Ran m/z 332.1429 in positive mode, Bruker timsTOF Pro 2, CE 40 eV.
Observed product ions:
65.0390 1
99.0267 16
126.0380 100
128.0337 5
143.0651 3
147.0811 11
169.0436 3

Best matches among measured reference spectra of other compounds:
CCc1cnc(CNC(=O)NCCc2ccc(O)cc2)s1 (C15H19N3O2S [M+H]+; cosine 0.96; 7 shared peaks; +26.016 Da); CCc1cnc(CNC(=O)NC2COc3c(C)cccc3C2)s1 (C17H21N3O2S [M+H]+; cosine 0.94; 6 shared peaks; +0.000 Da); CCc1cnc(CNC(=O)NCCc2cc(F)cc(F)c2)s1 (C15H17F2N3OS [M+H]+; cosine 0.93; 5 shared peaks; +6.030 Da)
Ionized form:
[M+H]+
Theoretical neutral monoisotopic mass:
331.1354
Empirical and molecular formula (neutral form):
C17H21N3O2S
Which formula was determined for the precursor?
C17H22N3O2S+
Fragment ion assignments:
147.0811 C10H11O+; 126.0380 C6H8NS+
Which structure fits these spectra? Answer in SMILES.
CCc1cnc(CNC(=O)NCCc2ccc3c(c2)CCO3)s1
